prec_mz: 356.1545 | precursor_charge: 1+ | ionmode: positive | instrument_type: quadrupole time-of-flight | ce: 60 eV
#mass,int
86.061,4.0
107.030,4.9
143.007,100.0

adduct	[M+H]+
formula	C17H23ClFN3O2
precursor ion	C17H24ClFN3O2+
fragments	143.007 C7H5ClF+; 107.030 C7H4F+; 86.061 C4H8NO+
groups	amide; alcohol; secondary amine; tertiary amine; benzene ring; piperidine; pyrrolidine
smiles	O=C(NC1CCCN(Cc2ccc(F)cc2Cl)C1)C1CC(O)CN1
